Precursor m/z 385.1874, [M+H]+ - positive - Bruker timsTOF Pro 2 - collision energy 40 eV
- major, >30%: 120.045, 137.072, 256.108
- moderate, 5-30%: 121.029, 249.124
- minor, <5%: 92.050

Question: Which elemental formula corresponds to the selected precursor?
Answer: C20H25N4O4+
Question: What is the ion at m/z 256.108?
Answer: C14H14N3O2+
Question: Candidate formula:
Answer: C20H24N4O4
Question: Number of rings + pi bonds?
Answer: 11
Question: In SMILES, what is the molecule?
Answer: CCCc1cc(C(=O)Nc2ccc(C(=O)N3CCC(C(=O)O)CC3)cc2)[nH]n1
